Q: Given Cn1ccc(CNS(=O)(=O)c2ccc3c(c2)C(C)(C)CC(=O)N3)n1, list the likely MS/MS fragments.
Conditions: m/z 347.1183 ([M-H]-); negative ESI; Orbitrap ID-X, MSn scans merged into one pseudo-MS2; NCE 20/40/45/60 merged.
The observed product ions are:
s >30%:
174.092 [C11H12NO-], 176.072, 188.096, 189.080, 347.118 [C16H19N4O3S-]
m 5-30%:
41.998 [CNO-], 131.038 [C8H5NO-], 146.061, 158.061 [C10H8NO-], 159.033, 160.040, 161.048, 173.048, 173.072, 173.084, 174.056, 190.051
w <5%:
63.962 [O2S-], 130.054, 162.056
